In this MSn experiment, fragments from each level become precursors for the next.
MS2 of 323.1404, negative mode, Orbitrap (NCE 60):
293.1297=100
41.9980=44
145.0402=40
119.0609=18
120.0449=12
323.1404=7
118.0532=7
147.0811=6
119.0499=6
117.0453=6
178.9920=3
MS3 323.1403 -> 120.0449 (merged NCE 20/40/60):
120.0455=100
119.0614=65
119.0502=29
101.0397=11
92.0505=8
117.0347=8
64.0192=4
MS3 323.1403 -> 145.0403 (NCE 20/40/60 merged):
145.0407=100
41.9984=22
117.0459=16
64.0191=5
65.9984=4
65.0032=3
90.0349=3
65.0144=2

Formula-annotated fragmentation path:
C19H19N2O3- -(C12H13NO2)-> C7H6NO-
C19H19N2O3- -(C11H14O2)-> C8H5N2O-
Question: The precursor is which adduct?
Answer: [M-H]-
Question: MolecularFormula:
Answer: C19H20N2O3
Question: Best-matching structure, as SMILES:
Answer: O=C(Nc1cnc2c(c1)COCC2)c1cccc(C2CCOC2)c1
